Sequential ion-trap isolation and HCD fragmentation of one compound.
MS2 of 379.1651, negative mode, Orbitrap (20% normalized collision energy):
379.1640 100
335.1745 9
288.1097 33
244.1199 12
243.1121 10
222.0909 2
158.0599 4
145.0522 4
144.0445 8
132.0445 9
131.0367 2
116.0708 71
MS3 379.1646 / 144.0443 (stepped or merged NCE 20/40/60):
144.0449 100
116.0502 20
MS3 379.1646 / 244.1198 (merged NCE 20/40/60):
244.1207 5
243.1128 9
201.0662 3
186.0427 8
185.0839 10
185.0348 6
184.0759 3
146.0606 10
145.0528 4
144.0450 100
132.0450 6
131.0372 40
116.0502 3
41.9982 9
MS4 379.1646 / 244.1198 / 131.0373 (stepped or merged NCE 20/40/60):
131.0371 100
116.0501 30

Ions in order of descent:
C22H23N2O4-, minus C8H7O2 gives C14H16N2O2-, minus C6H11NO gives C8H5NO-
adduct: [M-H]-
formula: C22H24N2O4
smiles: CC(C)C(NC(=O)Cn1ccc2ccc(OCc3ccccc3)cc21)C(=O)O
